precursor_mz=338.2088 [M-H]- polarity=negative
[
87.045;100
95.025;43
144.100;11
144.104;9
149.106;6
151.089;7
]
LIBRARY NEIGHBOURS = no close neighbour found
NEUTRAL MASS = 339.2158
CANDIDATE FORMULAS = C17H29N3O4 (+0.8 ppm), C15H26FN7O (-6.5 ppm), C15H28F3N3O2 (+8.0 ppm); 24 CHNOPSFCl formulas within 10 ppm
FORMULA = C17H29N3O4
SMILES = CC(C)(NC(=O)CCCc1nc(C(C)(C)C)no1)C(C)(C)C(=O)O
INSTRUMENT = Bruker timsTOF Pro 2
COLLISION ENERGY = 60 eV
CCS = 193.7
